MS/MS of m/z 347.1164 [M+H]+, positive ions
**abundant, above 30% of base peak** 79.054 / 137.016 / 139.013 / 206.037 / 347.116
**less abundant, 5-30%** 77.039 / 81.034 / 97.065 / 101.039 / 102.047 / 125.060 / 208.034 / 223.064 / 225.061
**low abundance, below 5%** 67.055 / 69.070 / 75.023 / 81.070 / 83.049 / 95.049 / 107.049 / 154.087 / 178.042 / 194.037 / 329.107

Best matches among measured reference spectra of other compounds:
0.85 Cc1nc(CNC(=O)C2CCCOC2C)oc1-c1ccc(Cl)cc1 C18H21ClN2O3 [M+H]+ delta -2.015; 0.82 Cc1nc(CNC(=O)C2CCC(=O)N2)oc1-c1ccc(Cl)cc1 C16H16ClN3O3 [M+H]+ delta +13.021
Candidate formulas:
C18H19ClN2O3 (+2.0 ppm), C14H15FN8S (-9.6 ppm), C8H23ClN8OS2 (-9.7 ppm); 92 CHNOPSFCl formulas within 10 ppm
Which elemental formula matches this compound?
C18H19ClN2O3
Annotated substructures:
amide; benzene ring; aryl chloride
Candidate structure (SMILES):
Cc1nc(CNC(=O)C2CC3CCC2O3)oc1-c1ccc(Cl)cc1
Which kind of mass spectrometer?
Bruker timsTOF Pro 2
CE:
20/40/60 eV combined
CCS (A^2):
188.4
